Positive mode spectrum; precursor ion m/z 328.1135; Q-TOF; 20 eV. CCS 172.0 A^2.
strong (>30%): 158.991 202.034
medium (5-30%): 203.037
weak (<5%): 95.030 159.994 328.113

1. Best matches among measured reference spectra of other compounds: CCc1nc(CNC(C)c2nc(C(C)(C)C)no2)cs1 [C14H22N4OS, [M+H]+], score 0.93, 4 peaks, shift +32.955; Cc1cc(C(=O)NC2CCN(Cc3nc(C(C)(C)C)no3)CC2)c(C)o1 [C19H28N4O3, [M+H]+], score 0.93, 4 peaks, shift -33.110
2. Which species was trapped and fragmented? [M+H]+
3. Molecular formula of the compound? C14H18FN3O3S
4. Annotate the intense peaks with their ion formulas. 202.034 C8H9FNO2S+, 158.991 C6H4FO2S+
5. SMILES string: CN(Cc1noc(C(C)(C)C)n1)S(=O)(=O)c1ccc(F)cc1
